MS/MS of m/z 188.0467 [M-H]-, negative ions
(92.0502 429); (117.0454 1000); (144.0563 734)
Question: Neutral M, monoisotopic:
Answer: 189.0538
Question: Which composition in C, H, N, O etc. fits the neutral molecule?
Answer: C9H7N3O2
Question: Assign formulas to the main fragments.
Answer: 144.0563 C8H6N3-
Question: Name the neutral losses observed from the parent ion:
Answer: CO2 (carbon dioxide) to 144.0563
Question: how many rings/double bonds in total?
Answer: 8
Question: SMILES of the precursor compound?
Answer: O=C(O)c1cnn(-c2ccccc2)n1
Question: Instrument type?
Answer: Orbitrap ID-X
Question: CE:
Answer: NCE 20
